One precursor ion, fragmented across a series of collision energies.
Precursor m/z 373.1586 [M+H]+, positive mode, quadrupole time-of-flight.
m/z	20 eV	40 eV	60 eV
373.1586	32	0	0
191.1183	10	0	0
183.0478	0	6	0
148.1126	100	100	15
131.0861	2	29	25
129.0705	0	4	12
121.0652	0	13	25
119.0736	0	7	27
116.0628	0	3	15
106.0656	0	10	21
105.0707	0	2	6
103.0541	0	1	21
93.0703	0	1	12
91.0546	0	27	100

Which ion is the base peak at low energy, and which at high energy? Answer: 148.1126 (C10H14N+) and 91.0546 (C7H7+), respectively.
fragments	148.1126 C10H14N+; 131.0861 C10H11+; 129.0705 C10H9+; 119.0736 C8H9N+; 116.0628 C9H8+; 103.0541 C8H7+; 91.0546 C7H7+
formula	C20H24N2O3S
smiles	CC(NC(=O)NCC1(c2ccccc2)CC1)c1ccc(S(C)(=O)=O)cc1
